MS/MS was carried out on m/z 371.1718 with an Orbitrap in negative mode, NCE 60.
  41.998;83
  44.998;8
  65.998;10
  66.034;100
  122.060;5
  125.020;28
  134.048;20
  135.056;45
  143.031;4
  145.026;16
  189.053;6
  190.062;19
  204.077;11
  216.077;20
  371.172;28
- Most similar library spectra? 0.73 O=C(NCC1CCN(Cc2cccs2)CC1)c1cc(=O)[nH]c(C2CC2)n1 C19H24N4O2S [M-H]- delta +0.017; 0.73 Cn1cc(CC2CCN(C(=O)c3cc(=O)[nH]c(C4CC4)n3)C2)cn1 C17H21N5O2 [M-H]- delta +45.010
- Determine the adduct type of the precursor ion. [M-H]-
- Molecular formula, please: C19H24N4O4
- Ion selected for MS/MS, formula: C19H23N4O4-
- Resolved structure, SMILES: O=C(c1cc(=O)[nH]c(C2CC2)n1)N1CC2COCC2(C(=O)N2CCCC2)C1
